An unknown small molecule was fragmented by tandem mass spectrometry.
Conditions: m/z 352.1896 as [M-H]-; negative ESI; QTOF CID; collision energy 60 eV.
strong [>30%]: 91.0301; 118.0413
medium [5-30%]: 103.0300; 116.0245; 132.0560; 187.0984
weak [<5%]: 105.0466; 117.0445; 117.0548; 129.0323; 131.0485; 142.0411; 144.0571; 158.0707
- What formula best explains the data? C18H23N7O
- What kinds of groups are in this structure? aniline nitrogen, nitrile, urea, pyridine, piperazine, pyrazole
- Which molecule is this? 4-(5-cyanopyridin-2-yl)-N-[1-(2-methylpropyl)-1H-pyrazol-4-yl]piperazine-1-carboxamide
- Structure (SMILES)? CC(C)Cn1cc(NC(=O)N2CCN(c3ccc(C#N)cn3)CC2)cn1
